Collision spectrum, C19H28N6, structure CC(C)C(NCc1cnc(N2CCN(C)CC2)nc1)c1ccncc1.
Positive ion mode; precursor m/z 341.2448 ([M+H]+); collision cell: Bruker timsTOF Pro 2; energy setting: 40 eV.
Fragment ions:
faint (up to 5%):
84.081 254.095 110.060 85.076 164.118 176.107
moderate (5 to 30%):
135.080 193.145 162.103 134.072 148.088 98.085 80.050
intense (over 30%):
191.130 136.087 107.061
